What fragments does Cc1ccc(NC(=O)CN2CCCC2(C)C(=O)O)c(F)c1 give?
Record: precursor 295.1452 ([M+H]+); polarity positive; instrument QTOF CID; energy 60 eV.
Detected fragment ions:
> (77.039 5) (C6H5+)
> (80.050 5) (C5H6N+)
> (81.058 6) (C5H7N+)
> (82.066 12) (C5H8N+)
> (84.081 100) (C5H10N+)
> (94.066 7)
> (96.081 62) (C6H10N+)
> (109.045 8) (C7H6F+)
> (111.060 5) (C7H8F+)
> (114.092 44) (C6H12NO+)
> (124.076 5) (C7H10NO+)
> (138.072 14) (C8H9FN+)
